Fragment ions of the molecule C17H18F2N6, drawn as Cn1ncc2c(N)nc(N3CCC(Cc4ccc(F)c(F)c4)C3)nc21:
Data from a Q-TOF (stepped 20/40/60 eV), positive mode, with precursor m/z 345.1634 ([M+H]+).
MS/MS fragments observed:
345.164 100 C17H19F2N6+
343.148 3
216.112 4 C10H12N6+
215.105 5 C10H11N6+
189.089 3 C8H9N6+
177.089 41 C7H9N6+
165.089 2 C6H9N6+
153.052 3 C9H7F2+
148.062 17 C6H6N5+
127.036 12 C7H5F2+
121.051 2
